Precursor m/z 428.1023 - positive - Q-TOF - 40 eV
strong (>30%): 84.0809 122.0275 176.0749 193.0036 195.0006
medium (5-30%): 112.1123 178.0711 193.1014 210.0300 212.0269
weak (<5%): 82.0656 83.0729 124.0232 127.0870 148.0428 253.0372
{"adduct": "[M+H]+", "formula": "C16H21ClF3N3O3S", "fragments": "176.0749 C7H14NO2S+, 148.0428 C5H10NO2S+, 122.0275 C3H8NO2S+, 84.0809 C5H10N+, 83.0729 C5H9N+", "groups": "sulfonamide, urea, benzene ring, piperidine, trifluoromethyl, aryl chloride", "smiles": "CCS(=O)(=O)N1CCC(NC(=O)NCc2ccc(C(F)(F)F)cc2Cl)CC1"}
